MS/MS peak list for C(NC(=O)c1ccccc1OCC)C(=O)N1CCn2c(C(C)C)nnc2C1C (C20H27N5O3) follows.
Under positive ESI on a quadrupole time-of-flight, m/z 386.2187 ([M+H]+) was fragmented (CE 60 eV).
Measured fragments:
M/Z	abundance
65.039	5
77.039	10
91.055	11
93.034	19
93.070	10
103.055	17
121.029	100
121.066	44
131.050	24
138.103	8
149.060	11
165.114	3
179.129	3
181.146	4
